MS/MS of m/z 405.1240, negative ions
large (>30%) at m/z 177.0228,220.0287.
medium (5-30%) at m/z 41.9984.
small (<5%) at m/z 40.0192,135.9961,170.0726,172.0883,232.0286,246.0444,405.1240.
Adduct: [M-H]-
Candidate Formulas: C17H30Cl2F2O2S (+0.3 ppm), C21H19ClN6O (+1.0 ppm), C16H33ClFO2PS2 (-4.8 ppm); 88 CHNOPSFCl formulas within 5 ppm
Formula: C21H19ClN6O
Fragments: 232.0286 C11H7ClN3O-; 220.0287 C10H7ClN3O-; 177.0228 C9H6ClN2-; 41.9984 CNO-
Smiles: O=C(c1cc(-c2ccc(Cl)cc2)n[nH]1)N1CCCC(c2nnc3ccccn23)C1
Instrument: Orbitrap ID-X
Collision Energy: NCE 45%
